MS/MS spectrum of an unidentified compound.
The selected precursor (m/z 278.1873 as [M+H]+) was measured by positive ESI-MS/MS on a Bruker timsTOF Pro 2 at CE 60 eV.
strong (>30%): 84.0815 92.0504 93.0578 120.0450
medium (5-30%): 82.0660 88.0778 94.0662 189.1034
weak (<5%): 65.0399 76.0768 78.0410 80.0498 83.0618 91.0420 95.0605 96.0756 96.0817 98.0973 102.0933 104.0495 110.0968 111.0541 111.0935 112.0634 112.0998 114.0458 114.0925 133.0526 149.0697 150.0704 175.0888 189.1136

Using [M+H]+, the arithmetic 278.1873 - 1.0073 gives 277.1800 Da for M.
Formula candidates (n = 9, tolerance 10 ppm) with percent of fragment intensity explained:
C12H24FN3O3 -0.5 ppm, 54%
C8H23N9S +1.1 ppm, 48%
C15H23N3O2 +3.6 ppm, 95%
C8H20FN9O +9.2 ppm, 75%
Top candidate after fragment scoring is C15H23N3O2 at +3.6 ppm with RDBE 6.
Breaking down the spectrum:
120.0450 C7H6NO+, loss of C8H18N2O
93.0578 C6H7N+, loss of C9H17N2O2
92.0504 C6H6N+, loss of C9H18N2O2
84.0815 C5H10N+, loss of C10H14N2O2
82.0660 C5H8N+, loss of C10H16N2O2
Which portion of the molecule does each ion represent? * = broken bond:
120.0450 *C(=O)Cc1cccnc1
93.0578 *Cc1cccnc1
92.0504 *Cc1cccnc1
84.0815 *C1CCN(*)C1C
Taken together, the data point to CC1C(N(C)CCO)CCN1C(=O)Cc1cccnc1 (C15H23N3O2).
